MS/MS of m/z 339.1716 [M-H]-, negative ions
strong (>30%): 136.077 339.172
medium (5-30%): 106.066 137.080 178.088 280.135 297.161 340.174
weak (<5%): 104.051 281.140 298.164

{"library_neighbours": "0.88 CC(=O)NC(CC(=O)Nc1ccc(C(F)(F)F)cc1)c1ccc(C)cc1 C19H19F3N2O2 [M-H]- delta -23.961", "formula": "C20H24N2O3", "fragments": "297.161 C18H21N2O2-; 280.135 C18H18NO2-; 136.077 C8H10NO-", "groups": "amide, methoxy, benzene ring", "smiles": "COCc1ccc(NC(=O)CC(NC(C)=O)c2ccc(C)cc2)cc1", "instrument": "Bruker timsTOF Pro 2", "collision_energy": "20 eV", "ccs": "192.9"}
